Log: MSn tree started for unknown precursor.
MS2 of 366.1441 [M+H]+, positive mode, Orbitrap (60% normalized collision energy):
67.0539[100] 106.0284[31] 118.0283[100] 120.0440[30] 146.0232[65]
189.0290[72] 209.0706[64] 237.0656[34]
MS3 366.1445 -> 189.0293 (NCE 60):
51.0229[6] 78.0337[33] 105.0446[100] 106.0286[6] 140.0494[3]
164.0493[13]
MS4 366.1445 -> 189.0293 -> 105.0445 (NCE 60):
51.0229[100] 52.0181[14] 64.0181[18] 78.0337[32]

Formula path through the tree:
C20H20N3O4+ -(C11H15NO)-> C9H5N2O3+
{"formula": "C20H19N3O4", "smiles": "O=C(NC(CO)C1CC1)c1ccc2c(=O)n(-c3ccccc3)c(=O)[nH]c2c1"}
